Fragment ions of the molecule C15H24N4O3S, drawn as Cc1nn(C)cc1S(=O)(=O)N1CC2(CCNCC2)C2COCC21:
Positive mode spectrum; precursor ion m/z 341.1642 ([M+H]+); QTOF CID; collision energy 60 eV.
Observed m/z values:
77.039 11
80.050 16
82.066 19
94.066 60
96.082 32
106.066 15
108.082 37
122.097 13
124.077 19
151.124 100
159.023 84
